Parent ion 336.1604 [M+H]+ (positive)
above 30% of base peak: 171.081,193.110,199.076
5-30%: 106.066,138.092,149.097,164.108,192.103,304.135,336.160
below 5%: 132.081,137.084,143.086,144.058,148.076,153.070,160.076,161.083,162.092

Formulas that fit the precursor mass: C21H21NO3 (+2.9 ppm), C13H26ClN5OS (-4.6 ppm), C16H19F2N5O (-7.9 ppm), C18H23ClFN3 (-9.9 ppm), C14H26NO6P (+10.0 ppm); 43 CHNOPSFCl formulas within 10 ppm
Best-fit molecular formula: C21H21NO3
Precursor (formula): C21H22NO3+
Which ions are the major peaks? 304.135 C20H18NO2+; 199.076 C13H11O2+; 193.110 C11H15NO2+; 192.103 C11H14NO2+; 171.081 C12H11O+; 164.108 C10H14NO+; 138.092 C8H12NO+; 106.066 C7H8N+
In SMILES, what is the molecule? COCc1ccc(NC(=O)C(C)Oc2cccc3ccccc23)cc1
Putative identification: N-[4-(methoxymethyl)phenyl]-2-(naphthalen-1-yloxy)propanamide
MS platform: Bruker timsTOF Pro 2
Which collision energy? 20 eV
CCS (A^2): 184.5
